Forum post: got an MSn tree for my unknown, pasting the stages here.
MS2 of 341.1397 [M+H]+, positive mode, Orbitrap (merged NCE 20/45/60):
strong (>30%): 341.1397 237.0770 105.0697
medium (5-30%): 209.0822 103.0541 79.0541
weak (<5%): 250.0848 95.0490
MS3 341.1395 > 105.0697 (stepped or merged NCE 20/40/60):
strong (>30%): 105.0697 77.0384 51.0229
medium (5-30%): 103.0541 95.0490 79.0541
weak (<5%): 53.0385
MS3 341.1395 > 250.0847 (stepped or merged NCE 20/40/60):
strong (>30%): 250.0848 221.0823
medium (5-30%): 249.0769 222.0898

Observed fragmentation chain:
C21H17N4O+ -(C13H8N4O)-> C8H9+
C21H17N4O+ -(C7H7)-> C14H10N4O+
1. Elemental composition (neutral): C21H16N4O
2. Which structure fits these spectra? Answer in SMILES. c1ccc(CCn2c(-c3ccco3)nc3nc4ccccc4nc32)cc1
